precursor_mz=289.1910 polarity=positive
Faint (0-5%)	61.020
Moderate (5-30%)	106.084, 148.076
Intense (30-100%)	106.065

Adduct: [M+H]+
Neutral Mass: 288.1838
Candidate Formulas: C17H24N2O2 (-0.2 ppm), C7H22F2N8O2 (+1.2 ppm), C10H24N8S (-2.6 ppm), C12H25ClN6 (+2.8 ppm), C14H25FN2O3 (-4.2 ppm); 11 CHNOPSFCl formulas within 10 ppm
Formula: C17H24N2O2
Precursor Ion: C17H25N2O2+
Smiles: CC(=O)Nc1cccc(CN2CCC3(CCOCC3)C2)c1
Name: N-[3-({8-oxa-2-azaspiro[4.5]decan-2-yl}methyl)phenyl]acetamide
Instrument: Bruker timsTOF Pro 2
Collision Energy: 40 eV
Ccs: 189.0
